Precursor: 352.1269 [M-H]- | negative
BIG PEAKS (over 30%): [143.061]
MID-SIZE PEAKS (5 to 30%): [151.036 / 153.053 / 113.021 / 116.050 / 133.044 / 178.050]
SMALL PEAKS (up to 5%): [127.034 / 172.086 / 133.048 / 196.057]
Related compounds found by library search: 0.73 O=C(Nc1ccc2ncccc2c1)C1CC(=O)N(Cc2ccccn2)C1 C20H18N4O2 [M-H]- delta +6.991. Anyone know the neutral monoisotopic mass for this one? 353.1340. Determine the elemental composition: C20H17F2N3O. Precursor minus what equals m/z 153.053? C11H9N3O. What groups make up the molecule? amide, benzene ring, imidazole, aryl fluoride. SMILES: c1(-c2cnc(CNC(=O)C3CC3c3ccc(F)c(F)c3)[nH]2)ccccc1. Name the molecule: 2-(3,4-difluorophenyl)-N-[(5-phenyl-1H-imidazol-2-yl)methyl]cyclopropane-1-carboxamide. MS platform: Bruker timsTOF Pro 2. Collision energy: 60 eV. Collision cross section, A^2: 191.5.
